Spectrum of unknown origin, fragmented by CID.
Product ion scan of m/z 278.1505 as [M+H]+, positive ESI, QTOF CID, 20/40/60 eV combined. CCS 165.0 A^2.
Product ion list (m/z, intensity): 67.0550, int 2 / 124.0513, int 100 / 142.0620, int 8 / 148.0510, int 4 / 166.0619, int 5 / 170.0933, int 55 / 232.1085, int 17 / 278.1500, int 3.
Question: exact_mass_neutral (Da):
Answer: 277.1426
Question: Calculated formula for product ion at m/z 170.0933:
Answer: C7H12N3O2+
Question: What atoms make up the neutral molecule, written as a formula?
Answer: C14H19N3O3
Question: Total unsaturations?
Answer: 7
Question: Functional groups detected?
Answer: ester; amide; pyrazole
Question: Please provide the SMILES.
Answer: N(C(=O)CC1C=CCC1)c1nn(C)cc1C(=O)OCC
